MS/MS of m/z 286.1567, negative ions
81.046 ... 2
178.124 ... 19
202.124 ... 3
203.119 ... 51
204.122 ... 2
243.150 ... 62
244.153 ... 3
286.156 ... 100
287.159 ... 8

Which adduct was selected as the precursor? [M-H]-
Which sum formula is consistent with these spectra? C16H21N3O2
Molecular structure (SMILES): Cc1cc(NC(=O)C23CC4CC(CC(C4)C2)C3)nc(=O)[nH]1
Which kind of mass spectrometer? Bruker timsTOF Pro 2
CE: 40 eV
